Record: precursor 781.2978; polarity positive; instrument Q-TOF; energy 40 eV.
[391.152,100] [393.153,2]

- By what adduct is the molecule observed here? [2M+H]+
- Molecular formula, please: C20H18N6O3
